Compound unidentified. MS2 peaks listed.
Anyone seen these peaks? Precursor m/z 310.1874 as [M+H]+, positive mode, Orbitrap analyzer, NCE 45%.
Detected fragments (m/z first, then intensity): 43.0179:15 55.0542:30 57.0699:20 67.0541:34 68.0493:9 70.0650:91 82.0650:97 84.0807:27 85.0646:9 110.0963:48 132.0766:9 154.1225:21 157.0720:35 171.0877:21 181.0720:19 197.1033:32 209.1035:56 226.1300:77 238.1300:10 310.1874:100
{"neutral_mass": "309.1801", "fragments": "226.1300 C9H16N5O2+, 82.0650 C5H8N+, 70.0650 C4H8N+", "diagnostic_ions": "70.0650 = pyrrolinium (proline/pyrrolidine immonium)", "formula": "C14H23N5O3", "groups": "methoxy; tertiary amine; pyrrolidine", "smiles": "COc1nc(NC2CCN(C3CCOCC3)C2)nc(OC)n1"}
